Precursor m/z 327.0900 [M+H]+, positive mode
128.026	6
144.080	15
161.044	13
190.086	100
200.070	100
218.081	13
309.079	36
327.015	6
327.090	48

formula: C18H15ClN2O2
groups: amide; benzene ring; aryl chloride
smiles: Cc1ccc(-c2cc(CC(=O)Nc3ccc(Cl)cc3)no2)cc1
instrument: Orbitrap ID-X
collision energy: NCE 20%
